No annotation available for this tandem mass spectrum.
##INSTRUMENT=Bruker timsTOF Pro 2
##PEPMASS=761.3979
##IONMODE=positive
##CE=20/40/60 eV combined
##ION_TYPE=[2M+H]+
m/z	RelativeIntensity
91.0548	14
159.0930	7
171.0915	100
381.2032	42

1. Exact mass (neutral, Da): 380.1961
2. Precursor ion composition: C40H49N12O4+
3. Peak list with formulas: 381.2032 C20H25N6O2+; 171.0915 C11H11N2+; 91.0548 C7H7+
4. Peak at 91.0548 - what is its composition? C7H7+
5. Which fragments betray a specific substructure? 91.0548 = benzyl/tropylium
6. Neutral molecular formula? C20H24N6O2
7. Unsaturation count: 12
8. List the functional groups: urea; benzene ring; piperidine; pyrazole
9. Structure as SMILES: Cc1noc(C2CCCN(C(=O)NCc3cnn(Cc4ccccc4)c3)C2)n1
10. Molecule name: N-[(1-benzyl-1H-pyrazol-4-yl)methyl]-3-(3-methyl-1,2,4-oxadiazol-5-yl)piperidine-1-carboxamide
